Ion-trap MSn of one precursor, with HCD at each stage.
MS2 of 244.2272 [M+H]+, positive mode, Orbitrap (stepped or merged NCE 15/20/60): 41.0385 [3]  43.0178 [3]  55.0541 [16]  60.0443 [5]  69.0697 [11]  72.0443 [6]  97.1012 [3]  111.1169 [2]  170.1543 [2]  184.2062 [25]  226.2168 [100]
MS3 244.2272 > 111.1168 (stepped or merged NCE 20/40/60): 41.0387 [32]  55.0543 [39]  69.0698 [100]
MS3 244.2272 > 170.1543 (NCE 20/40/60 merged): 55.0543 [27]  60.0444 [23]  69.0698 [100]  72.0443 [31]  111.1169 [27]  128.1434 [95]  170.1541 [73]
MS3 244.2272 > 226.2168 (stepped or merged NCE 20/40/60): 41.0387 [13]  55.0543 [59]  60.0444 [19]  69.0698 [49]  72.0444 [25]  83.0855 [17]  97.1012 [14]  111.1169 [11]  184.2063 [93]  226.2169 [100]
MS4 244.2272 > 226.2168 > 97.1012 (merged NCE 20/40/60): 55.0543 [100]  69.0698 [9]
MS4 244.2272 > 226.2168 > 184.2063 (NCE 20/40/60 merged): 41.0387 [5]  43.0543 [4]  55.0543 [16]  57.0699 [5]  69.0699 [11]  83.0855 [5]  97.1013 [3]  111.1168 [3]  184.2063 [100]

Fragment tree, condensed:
C14H30NO2+ -(C6H15NO2)-> C8H15+
C14H30NO2+ -(C4H10O)-> C10H20NO+
C14H30NO2+ -(H2O)-> C14H28NO+ -(C7H15NO)-> C7H13+
C14H30NO2+ -(H2O)-> C14H28NO+ -(C2H2O)-> C12H26N+
1. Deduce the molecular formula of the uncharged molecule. C14H29NO2
2. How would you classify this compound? Organic oxygen compounds > Organooxygen compounds > Alcohols and polyols
3. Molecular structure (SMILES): CC(=O)NCCCCCCCCCC(C)(C)O
